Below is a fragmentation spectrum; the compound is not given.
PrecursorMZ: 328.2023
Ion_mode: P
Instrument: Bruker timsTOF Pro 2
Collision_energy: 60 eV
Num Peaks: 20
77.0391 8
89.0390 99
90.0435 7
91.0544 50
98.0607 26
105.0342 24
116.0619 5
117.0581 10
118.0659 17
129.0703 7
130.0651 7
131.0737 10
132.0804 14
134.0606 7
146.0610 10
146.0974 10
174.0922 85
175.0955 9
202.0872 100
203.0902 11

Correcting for [M+H]+, the parent compound comes out at 328.2023 - 1.0073 = 327.1950 Da.
Formula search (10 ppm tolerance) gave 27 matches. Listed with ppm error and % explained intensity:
C12H25N9S -1.0 ppm, 63%
C19H25N3O2 +1.1 ppm, 93%
C16H26FN3O3 -2.4 ppm, 55%
C14H26ClN7 +3.7 ppm, 84%
C12H22FN9O +5.8 ppm, 73%
In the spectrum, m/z 98.0607 is attributed to C5H8NO+ from C19H25N3O2, which C14H26ClN7 cannot reproduce.
C19H25N3O2 accounts for the largest share of fragment intensity and is selected (+1.1 ppm, RDBE 9).
Product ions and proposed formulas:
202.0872 C12H12NO2+, loss of C7H14N2
174.0922 C11H12NO+, loss of C8H14N2O
118.0659 C8H8N+, loss of C11H18N2O2
105.0342 C7H5O+, loss of C12H21N3O; benzoyl
98.0607 C5H8NO+, loss of C14H18N2O
91.0544 C7H7+, loss of C12H19N3O2; benzyl/tropylium
89.0390 C7H5+, loss of C12H21N3O2
Annotation: O=C1CCCN1Cc1ccc(C(=O)N2CCCC3CNCC32)cc1, C19H25N3O2
The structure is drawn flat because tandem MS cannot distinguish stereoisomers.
